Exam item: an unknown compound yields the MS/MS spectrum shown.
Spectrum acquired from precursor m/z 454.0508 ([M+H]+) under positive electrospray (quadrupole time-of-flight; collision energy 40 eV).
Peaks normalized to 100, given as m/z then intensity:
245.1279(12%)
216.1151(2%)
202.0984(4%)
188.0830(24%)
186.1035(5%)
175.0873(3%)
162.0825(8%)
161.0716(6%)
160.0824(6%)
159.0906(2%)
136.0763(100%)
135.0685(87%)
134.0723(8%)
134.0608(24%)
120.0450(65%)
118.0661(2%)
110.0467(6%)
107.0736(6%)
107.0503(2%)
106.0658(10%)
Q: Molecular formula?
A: C18H17Cl2N5O3S
Q: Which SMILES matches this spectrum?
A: COc1ccccc1N(Cc1nnnn1C1CC1)S(=O)(=O)c1cc(Cl)ccc1Cl
